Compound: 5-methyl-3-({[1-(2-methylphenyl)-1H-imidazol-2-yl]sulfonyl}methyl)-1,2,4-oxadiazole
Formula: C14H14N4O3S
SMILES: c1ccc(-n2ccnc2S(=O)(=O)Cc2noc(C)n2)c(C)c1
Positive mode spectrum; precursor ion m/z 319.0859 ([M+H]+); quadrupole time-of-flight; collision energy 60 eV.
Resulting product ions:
91.055[32%] "C7H7+"
103.055[26%]
116.051[30%]
117.058[58%]
118.066[37%]
130.066[77%]
155.061[9%] "C10H7N2+"
156.069[32%]
157.077[100%] "C10H9N2+"
159.092[46%] "C10H11N2+"
175.033[11%] "C9H7N2S+"
187.033[13%] "C10H7N2S+"
